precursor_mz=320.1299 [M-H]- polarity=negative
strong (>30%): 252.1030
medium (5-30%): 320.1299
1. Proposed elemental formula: C20H19NO3
2. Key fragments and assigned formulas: 252.1030 C16H14NO2-
3. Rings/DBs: 12
4. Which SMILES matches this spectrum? CC(O)(CNC(=O)c1ccc(-c2ccccc2)cc1)c1ccco1
5. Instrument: Orbitrap ID-X
6. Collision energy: 20% (normalized)
